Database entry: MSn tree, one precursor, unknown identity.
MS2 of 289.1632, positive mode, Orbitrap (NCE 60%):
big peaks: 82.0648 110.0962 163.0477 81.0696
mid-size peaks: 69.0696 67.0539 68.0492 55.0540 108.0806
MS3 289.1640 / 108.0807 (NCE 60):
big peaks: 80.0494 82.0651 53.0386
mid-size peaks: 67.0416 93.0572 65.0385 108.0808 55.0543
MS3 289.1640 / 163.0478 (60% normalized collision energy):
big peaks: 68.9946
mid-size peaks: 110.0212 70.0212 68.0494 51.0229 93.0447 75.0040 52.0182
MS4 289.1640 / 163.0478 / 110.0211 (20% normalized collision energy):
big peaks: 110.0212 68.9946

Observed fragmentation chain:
C13H20F3N4+, minus C6H10F3N3 gives C7H10N+
C13H20F3N4+, minus C7H14N2 gives C6H6F3N2+, minus C3H3N gives C3H3F3N+
{"adduct": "[M+H]+", "formula": "C13H19F3N4", "smiles": "Cn1nc(C(F)(F)F)cc1CNC1CCNC12CCC2"}
